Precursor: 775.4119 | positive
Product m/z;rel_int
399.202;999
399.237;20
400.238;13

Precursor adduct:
[2M+Na]+
Monoisotopic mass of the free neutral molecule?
376.2111
Which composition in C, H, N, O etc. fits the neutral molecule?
C19H28N4O4
Write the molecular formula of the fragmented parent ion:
C38H56N8NaO8+
Instrument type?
Bruker timsTOF Pro 2
Collision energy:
60 eV
Collision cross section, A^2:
280.0
